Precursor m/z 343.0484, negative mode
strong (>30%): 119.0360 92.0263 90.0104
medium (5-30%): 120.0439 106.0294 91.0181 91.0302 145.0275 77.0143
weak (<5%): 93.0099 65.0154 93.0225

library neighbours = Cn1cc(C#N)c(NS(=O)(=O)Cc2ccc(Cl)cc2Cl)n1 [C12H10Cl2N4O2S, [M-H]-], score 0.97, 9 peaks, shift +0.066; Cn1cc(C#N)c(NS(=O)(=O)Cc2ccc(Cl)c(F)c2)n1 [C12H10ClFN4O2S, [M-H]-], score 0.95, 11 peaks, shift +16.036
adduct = [M-H]-
formula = C13H11F3N4O2S
fragments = 145.0275 C7H4F3-; 119.0360 C5H3N4-; 91.0302 C5H3N2-; 77.0143 C4HN2-
smiles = Cn1cc(C#N)c(NS(=O)(=O)Cc2ccccc2C(F)(F)F)n1
name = N-(4-cyano-1-methyl-1H-pyrazol-3-yl)-1-[2-(trifluoromethyl)phenyl]methanesulfonamide
instrument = Bruker timsTOF Pro 2
collision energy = 60 eV
ccs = 171.7
